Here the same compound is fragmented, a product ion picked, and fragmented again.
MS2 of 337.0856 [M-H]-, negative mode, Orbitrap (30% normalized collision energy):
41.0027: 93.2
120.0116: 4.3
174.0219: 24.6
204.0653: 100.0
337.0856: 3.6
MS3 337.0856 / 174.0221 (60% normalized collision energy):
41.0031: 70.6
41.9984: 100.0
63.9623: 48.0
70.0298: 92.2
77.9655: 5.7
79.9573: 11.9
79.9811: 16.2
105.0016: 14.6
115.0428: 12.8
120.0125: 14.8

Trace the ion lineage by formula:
C15H17N2O5S-, minus C9H9NO2 gives C6H8NO3S-
- Which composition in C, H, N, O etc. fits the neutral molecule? C15H18N2O5S
- Inferred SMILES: COC(=O)c1ccc(NC(=O)C2CN(S(=O)(=O)C3CC3)C2)cc1
